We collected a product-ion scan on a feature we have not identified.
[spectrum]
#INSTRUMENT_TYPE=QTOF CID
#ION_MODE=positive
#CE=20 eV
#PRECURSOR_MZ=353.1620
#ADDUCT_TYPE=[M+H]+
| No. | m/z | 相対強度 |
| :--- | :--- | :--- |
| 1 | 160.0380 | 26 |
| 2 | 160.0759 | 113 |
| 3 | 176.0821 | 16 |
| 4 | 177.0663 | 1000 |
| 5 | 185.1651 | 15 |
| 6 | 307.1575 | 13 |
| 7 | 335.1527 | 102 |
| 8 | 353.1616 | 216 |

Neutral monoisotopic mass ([M+H]+): 353.1620 - 1.0073 = 352.1547 Da
Candidates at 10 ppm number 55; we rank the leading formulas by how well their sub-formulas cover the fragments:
C16H21FN4O4 +0.1 ppm, 100%
C17H25N2O4P -1.3 ppm, 100%
C19H20N4O3 +3.4 ppm, 100%
Parsimony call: C19H20N4O3 (+3.4 ppm, RDBE 12) beats C16H21FN4O4, which covers the fragments equally but needs more heteroatom kinds.
Annotated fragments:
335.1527 C19H19N4O2+, loss of water (H2O)
177.0663 C9H9N2O2+, loss of C10H12N2O
160.0759 C10H10NO+, loss of C9H11N3O2
Fragment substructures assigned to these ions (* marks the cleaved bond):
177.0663 *C(=O)c1ccc(CNC(N)=O)cc1
160.0759 *C1CCN(c2ccccc2)C1=O
Annotation: NC(=O)NCc1ccc(C(=O)NC2CCN(c3ccccc3)C2=O)cc1, C19H20N4O3
